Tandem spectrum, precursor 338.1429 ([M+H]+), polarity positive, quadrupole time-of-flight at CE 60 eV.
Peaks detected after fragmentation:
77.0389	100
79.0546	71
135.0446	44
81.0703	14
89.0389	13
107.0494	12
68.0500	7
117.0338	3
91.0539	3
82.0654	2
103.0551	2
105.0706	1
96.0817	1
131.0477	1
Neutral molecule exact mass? 337.1348. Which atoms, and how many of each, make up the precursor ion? C17H24NO4S+. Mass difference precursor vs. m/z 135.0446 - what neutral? C9H17NO2S. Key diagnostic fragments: 77.0389 = phenyl. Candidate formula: C17H23NO4S. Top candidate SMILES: Cc1ccc(S(=O)(=O)NCC2CC=CC2)cc1C(=O)OC(C)C. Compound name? propan-2-yl 5-{[(cyclopent-3-en-1-yl)methyl]sulfamoyl}-2-methylbenzoate.
